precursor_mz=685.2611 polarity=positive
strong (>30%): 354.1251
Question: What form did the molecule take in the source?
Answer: [2M+Na]+
Question: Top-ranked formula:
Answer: C17H21N3O2S
Question: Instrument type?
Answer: Bruker timsTOF Pro 2
Question: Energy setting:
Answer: 60 eV
Question: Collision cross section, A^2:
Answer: 258.0
